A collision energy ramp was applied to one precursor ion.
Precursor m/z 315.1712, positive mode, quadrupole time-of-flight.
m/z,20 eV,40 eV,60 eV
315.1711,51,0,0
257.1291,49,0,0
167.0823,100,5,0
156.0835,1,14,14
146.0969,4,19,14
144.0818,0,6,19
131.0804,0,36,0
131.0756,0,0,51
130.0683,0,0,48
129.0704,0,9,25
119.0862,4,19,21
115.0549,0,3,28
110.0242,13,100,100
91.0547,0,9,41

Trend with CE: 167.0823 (C8H11N2O2+) dominant early, 110.0242 (C5H4NO2+) dominant late.
Precursor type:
[M+H]+
Best-fit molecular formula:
C18H22N2O3
Proper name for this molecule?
2-(2,5-dimethylphenyl)-5-methyl-4-(5-methyl-1,2-oxazole-3-carbonyl)morpholine
Canonical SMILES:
Cc1ccc(C)c(C2CN(C(=O)c3cc(C)on3)C(C)CO2)c1
